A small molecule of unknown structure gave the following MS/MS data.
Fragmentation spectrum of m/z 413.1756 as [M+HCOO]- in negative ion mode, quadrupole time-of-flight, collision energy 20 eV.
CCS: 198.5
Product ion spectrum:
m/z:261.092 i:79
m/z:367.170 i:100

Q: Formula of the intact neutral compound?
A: C18H28N2O4S
Q: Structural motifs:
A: amide, alcohol, sulfonamide, benzene ring, piperidine
Q: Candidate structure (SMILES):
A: CC(c1ccccc1)C(C)(O)C(=O)NCC1CCN(S(C)(=O)=O)CC1
